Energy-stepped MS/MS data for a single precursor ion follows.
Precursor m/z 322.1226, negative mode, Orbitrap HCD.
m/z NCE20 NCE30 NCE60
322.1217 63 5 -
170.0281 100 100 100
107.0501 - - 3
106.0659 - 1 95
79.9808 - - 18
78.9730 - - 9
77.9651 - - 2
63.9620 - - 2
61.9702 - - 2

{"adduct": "[M-H]-", "fragments": "170.0281 C7H8NO2S-, 106.0659 C7H8N-, 79.9808 H2NO2S-", "formula": "C15H21N3O3S", "class": "Benzenesulfonamides", "smiles": "Cc1ccc(S(=O)(=O)NC(=O)NN2CC3CCCC3C2)cc1", "name": "gliclazide"}
